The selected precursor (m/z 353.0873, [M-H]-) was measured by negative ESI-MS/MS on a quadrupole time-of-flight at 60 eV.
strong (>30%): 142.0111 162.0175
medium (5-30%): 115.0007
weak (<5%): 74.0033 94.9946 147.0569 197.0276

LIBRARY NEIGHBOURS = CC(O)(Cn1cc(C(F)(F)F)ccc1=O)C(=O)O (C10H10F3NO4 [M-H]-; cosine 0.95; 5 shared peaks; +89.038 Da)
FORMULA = C15H13F3N4O3
FRAGMENTS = 162.0175 C6H3F3NO-; 142.0111 C6H2F2NO-
SMILES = NC(=O)c1ccc(C(=O)NCCOc2ccc(C(F)(F)F)cn2)nc1
NAME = N2-(2-{[5-(trifluoromethyl)pyridin-2-yl]oxy}ethyl)pyridine-2,5-dicarboxamide
